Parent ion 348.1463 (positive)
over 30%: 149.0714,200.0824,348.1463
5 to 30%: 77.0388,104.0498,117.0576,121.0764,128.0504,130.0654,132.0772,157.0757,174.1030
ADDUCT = [M+H]+
FORMULA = C19H17N5O2
SMILES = c1cccc(-n2cc(C)c(NC(=O)Nc3ccc4c(c3)CC(=O)N4)n2)c1
NAME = 3-(4-methyl-1-phenyl-1H-pyrazol-3-yl)-1-(2-oxo-2,3-dihydro-1H-indol-5-yl)urea
INSTRUMENT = Bruker timsTOF Pro 2
COLLISION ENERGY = 20/40/60 eV combined
CCS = 190.0
